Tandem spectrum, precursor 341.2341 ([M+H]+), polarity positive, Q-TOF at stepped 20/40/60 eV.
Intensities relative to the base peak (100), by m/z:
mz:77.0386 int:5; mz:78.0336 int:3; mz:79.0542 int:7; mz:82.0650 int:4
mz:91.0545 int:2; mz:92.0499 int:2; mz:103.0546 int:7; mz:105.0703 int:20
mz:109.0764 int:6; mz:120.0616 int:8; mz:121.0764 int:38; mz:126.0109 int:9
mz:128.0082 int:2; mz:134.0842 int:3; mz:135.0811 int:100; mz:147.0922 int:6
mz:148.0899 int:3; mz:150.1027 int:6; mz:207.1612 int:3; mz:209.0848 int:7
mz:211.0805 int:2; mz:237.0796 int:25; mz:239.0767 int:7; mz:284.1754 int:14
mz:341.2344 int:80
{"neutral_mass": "340.2263", "fragments": "135.0811 C9H11O+; 121.0764 C7H9N2+; 105.0703 C8H9+", "formula": "C20H28N4O", "rdbe": "9", "groups": "methoxy, secondary amine, tertiary amine, aniline nitrogen, benzene ring, pyridine, piperazine", "smiles": "COc1ccc(C(C)NCc2ccnc(N3CCN(C)CC3)c2)cc1"}
